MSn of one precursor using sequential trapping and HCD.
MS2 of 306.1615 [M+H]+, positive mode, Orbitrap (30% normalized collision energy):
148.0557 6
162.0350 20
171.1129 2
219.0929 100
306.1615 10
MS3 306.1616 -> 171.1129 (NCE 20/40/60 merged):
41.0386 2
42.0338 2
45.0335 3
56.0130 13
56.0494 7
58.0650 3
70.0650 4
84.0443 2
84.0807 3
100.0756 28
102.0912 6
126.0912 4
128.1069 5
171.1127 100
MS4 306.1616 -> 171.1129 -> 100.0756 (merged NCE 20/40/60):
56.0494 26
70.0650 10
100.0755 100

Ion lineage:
C16H21FN3O2+ -(C8H6FN)-> C8H15N2O2+ -(C3H5NO)-> C5H10NO+
{"formula": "C16H20FN3O2", "smiles": "O=C(NCCCN1CCOCC1)c1cc2cc(F)ccc2[nH]1"}
